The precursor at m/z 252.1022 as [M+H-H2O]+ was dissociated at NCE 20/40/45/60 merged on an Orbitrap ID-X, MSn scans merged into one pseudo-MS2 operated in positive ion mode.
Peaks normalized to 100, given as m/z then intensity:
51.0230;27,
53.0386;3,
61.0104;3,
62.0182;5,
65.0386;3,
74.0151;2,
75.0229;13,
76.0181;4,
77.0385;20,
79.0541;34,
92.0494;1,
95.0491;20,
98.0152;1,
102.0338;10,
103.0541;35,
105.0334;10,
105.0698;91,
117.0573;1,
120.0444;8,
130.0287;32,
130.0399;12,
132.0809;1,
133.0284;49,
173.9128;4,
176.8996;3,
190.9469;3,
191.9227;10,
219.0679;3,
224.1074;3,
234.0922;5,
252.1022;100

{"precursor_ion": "C16H14NO2+", "fragments": "133.0284 C8H5O2+, 105.0698 C8H9+, 103.0541 C8H7+", "formula": "C16H15NO3", "rdbe": "10", "class": "Anilides", "name": "Ftaxilide", "smiles": "Cc1cccc(C)c1NC(=O)c1ccccc1C(=O)O"}
